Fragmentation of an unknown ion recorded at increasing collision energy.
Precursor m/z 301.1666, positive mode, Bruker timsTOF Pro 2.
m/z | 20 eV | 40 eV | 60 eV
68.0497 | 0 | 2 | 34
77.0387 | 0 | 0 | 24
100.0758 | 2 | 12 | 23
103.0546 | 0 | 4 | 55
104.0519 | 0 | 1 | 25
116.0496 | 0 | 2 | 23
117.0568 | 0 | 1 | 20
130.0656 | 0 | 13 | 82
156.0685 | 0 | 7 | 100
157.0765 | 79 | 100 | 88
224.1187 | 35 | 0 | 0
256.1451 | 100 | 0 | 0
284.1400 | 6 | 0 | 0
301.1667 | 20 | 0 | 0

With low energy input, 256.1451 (C15H18N3O+) is the prominent product ion; with high energy input, 156.0685 (C10H8N2+) is.
Which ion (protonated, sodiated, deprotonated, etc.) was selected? [M+H]+
Main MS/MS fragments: 256.1451 C15H18N3O+; 224.1187 C14H14N3+; 157.0765 C10H9N2+; 156.0685 C10H8N2+; 100.0758 C5H10NO+; 77.0387 C6H5+; 68.0497 C4H6N+
Formula: C16H20N4O2
Compound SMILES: C1(C(N)=O)CC(OC)CN1Cc1nccn1-c1ccccc1
